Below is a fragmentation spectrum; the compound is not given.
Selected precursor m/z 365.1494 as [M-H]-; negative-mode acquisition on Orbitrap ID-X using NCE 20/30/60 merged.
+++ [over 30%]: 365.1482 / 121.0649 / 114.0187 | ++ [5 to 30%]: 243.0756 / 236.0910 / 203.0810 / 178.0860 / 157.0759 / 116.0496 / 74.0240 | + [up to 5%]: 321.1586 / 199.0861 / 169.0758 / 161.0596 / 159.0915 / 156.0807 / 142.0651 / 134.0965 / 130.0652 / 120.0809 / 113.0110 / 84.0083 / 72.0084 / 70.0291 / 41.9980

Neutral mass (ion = [M-H]-): 365.1494 + 1.0073 = 366.1567 Da.
43 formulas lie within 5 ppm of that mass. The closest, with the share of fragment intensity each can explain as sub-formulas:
C15H23N6O3P -0.7 ppm, 93%
C14H19FN8O3 +0.7 ppm, 93%
C21H22N2O4 -3.5 ppm, 100%
The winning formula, C21H22N2O4, shows a -3.5 ppm deviation and RDBE 12.
Interpreting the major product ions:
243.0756 C13H11N2O3-, loss of C8H10O
236.0910 C12H14NO4-, loss of C9H7N
203.0810 C11H11N2O2-, loss of C10H10O2
178.0860 C10H12NO2-, loss of C11H9NO2
157.0759 C10H9N2-, loss of C11H12O4
121.0649 C8H9O-, loss of C13H12N2O3
116.0496 C8H6N-, loss of C13H15NO4
114.0187 C4H4NO3-, loss of C17H17NO
74.0240 C2H4NO2-, loss of C19H17NO2; glycinate
Substructure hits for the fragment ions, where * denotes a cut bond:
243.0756 *CC(=O)NC(Cc1c[nH]c2ccccc12)C(=O)O
236.0910 *C(NC(=O)COc1cc(C)ccc1C)C(=O)O
203.0810 *NC(Cc1c[nH]c2ccccc12)C(=O)O
178.0860 *NC(=O)COc1cc(C)ccc1C
Final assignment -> 2-[2-(2,5-dimethylphenoxy)acetamido]-3-(1H-indol-3-yl)propanoicacid, C21H22N2O4, C(Cc1c[nH]c2ccccc12)(NC(=O)COc1cc(C)ccc1C)C(=O)O
